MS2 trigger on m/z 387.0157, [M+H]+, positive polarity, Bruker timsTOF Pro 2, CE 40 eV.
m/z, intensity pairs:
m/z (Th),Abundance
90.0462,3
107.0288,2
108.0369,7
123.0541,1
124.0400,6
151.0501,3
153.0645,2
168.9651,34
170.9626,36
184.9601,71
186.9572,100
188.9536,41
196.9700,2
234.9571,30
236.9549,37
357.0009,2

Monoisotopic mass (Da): 386.0078. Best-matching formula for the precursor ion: C15H14BrF2N2O3+. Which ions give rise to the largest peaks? 234.9571 C8H6BrF2O+; 184.9601 C7H6BrO+; 168.9651 C7H6Br+. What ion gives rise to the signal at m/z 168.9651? C7H6Br+. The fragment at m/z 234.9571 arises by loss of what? C7H8N2O2. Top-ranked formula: C15H13BrF2N2O3. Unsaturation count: 9. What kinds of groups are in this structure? benzene ring, pyrimidine, aryl bromide. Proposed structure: O=c1c2c(ncn1Cc1cccc(Br)c1OC(F)F)CCOC2.
